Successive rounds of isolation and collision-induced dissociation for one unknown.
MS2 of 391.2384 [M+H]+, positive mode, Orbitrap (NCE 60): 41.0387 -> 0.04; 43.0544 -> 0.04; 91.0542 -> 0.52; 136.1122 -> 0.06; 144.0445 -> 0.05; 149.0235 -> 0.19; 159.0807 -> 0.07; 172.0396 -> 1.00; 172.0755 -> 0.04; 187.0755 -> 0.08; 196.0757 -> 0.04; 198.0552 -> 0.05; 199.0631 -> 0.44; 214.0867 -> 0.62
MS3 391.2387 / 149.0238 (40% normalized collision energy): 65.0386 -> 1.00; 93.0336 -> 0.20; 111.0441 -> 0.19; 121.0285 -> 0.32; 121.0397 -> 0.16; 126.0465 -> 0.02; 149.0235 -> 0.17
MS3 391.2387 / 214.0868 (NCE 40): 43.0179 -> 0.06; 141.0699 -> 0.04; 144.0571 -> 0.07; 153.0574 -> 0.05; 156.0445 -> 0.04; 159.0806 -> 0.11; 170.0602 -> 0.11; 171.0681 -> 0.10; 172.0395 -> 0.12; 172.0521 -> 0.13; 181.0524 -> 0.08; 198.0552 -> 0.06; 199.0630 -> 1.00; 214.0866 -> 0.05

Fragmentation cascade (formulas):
C25H31N2O2+, minus C12H19N gives C13H12NO2+
formula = C25H30N2O2
smiles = CC(C)c1cc(C=C(C#N)C(=O)NCCCc2ccccc2)cc(C(C)C)c1O
